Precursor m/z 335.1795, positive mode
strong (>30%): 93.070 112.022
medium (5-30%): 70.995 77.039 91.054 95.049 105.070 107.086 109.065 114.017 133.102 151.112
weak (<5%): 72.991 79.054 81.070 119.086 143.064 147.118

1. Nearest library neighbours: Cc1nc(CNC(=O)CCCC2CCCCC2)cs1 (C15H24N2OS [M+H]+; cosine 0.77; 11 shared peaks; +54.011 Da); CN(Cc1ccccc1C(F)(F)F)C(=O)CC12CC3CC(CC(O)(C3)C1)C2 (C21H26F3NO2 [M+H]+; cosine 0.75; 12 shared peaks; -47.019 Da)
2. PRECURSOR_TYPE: [M+H]+
3. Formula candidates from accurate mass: C16H20F2N6 (+1.4 ppm), C18H26N2O2S (+2.2 ppm), C17H28ClFO3 (+3.4 ppm); 39 CHNOPSFCl formulas within 10 ppm
4. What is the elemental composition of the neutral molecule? C18H26N2O2S
5. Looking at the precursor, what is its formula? C18H27N2O2S+
6. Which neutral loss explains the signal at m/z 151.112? C8H12N2OS
7. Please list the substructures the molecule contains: amide; alcohol; thiazole
8. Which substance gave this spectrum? 2-(3-hydroxyadamantan-1-yl)-N-methyl-N-[(2-methyl-1,3-thiazol-4-yl)methyl]acetamide
9. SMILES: Cc1nc(CN(C)C(=O)CC23CC4CC(CC(O)(C4)C2)C3)cs1
10. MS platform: Bruker timsTOF Pro 2
11. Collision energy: 60 eV
12. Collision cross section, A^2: 176.4
